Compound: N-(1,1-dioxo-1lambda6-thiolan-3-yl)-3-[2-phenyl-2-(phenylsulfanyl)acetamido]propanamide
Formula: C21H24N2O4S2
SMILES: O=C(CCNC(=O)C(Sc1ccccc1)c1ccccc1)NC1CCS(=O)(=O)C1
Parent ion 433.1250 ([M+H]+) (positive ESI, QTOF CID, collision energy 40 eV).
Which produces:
<peaks>
118.042 15 = C8H6O+
118.066 36 = C8H8N+
119.016 14 = C4H7O2S+
146.060 33 = C9H8NO+
160.076 13 = C10H10NO+
199.059 100 = C13H11S+
207.080 12
295.111 71 = C14H19N2O3S+
</peaks>
Collision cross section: 204.4
